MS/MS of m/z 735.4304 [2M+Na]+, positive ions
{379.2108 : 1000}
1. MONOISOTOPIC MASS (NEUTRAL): 356.2212
2. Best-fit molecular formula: C20H28N4O2
3. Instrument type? Bruker timsTOF Pro 2
4. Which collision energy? 40 eV
5. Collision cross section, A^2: 275.7
